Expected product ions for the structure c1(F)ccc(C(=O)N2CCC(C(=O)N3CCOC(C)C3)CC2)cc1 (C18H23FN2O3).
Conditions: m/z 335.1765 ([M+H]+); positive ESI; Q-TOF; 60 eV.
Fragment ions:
pic 74.0147 / 33
pic 75.0228 / 117
pic 84.0799 / 21
pic 95.0291 / 981
pic 102.0921 / 21
pic 123.0242 / 999
CCS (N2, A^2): 180.7
